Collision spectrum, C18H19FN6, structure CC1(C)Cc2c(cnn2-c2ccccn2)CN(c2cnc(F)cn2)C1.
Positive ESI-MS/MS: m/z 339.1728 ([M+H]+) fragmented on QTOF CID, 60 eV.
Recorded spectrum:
strong (>30%): 158.0719 [C9H8N3+] 157.0640 145.0764 [C9H9N2+] 140.0627 [C6H7FN3+] 131.0611 [C8H7N2+] 118.0529 105.0449 [C6H5N2+] 78.0339 [C5H4N+]
